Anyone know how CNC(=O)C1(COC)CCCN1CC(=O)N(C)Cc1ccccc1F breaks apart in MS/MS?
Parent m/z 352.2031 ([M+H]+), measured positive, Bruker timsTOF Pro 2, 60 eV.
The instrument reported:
114.092 ... 1.00 <C6H12NO+>
126.092 ... 0.52 <C7H12NO+>
82.065 ... 0.33 <C5H8N+>
109.045 ... 0.26 <C7H6F+>
98.060 ... 0.21 <C5H8NO+>
96.081 ... 0.20 <C6H10N+>
94.066 ... 0.11 <C6H8N+>
111.068 ... 0.06 <C6H9NO+>
110.061 ... 0.05 <C6H8NO+>
85.065 ... 0.04 <C5H9O+>
98.097 ... 0.04 <C6H12N+>
80.050 ... 0.03 <C5H6N+>
153.103 ... 0.03
86.060 ... 0.03 <C4H8NO+>
113.085 ... 0.02 <C6H11NO+>
124.076 ... 0.02 <C7H10NO+>
CCS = 182.0
